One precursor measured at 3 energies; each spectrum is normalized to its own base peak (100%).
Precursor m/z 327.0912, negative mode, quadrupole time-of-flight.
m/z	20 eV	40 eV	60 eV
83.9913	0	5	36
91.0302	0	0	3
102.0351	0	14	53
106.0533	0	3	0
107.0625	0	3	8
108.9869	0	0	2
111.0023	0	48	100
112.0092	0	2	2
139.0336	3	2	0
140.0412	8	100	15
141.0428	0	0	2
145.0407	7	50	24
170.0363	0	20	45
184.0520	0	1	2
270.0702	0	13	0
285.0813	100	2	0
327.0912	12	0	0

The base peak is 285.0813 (C14H13N4OS-) when the collision energy is low and 111.0023 (C4H3N2S-) when it is high.
Anyone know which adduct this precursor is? [M-H]-
State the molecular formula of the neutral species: C16H16N4O2S
Please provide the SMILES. s1c(CCC)cnc1NC(=O)c1ccccc1-c1nnc(C)o1
